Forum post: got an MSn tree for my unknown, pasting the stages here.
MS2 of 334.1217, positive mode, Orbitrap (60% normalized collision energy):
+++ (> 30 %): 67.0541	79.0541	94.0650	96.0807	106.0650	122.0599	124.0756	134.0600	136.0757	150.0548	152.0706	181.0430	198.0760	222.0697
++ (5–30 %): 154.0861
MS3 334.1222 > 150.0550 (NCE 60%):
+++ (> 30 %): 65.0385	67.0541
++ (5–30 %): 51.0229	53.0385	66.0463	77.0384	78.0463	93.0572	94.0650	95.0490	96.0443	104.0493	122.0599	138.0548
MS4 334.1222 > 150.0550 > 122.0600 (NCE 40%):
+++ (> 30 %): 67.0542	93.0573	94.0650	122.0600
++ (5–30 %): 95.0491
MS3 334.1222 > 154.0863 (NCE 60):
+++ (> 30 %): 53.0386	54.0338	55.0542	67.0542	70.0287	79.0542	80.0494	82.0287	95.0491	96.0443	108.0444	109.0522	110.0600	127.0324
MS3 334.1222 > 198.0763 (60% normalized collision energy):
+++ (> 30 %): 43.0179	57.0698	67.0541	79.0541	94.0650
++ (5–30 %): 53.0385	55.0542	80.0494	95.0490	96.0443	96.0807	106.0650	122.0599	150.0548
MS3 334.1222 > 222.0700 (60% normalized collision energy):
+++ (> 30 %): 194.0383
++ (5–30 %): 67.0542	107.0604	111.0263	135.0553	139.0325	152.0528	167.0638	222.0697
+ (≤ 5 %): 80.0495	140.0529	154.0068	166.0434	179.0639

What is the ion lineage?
C16H20N3O3S+ -(C8H12N2OS)-> C8H8NO2+ -(CO)-> C7H8NO+
C16H20N3O3S+ -(C8H8N2OS)-> C8H12NO2+
C16H20N3O3S+ -(C6H8O2)-> C10H12N3OS+
Q: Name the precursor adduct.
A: [M+H]+
Q: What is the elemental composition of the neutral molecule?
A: C16H19N3O3S
Q: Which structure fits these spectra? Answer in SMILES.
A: O=C(Nc1nc2c(s1)CCCC2)c1coc(C2CCOCC2)n1
